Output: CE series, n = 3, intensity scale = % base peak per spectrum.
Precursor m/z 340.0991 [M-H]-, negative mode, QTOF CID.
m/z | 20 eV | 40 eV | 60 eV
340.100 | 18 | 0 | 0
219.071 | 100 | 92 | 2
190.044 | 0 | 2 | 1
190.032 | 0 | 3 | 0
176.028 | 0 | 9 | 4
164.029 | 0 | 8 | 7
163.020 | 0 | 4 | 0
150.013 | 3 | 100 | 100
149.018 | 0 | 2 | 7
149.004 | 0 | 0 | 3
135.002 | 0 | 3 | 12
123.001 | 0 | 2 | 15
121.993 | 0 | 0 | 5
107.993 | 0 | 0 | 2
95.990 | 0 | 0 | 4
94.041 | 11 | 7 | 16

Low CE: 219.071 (C10H11N4S-) most intense. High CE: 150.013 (C6H4N3S-) most intense.
FRAGMENTS: 219.071 C10H11N4S-, 150.013 C6H4N3S-, 135.002 C6H3N2S-, 94.041 C4H4N3-
FORMULA: C15H15N7OS
SMILES: O=C(Nc1ccncn1)N1CCN(c2ncnc3sccc23)CC1
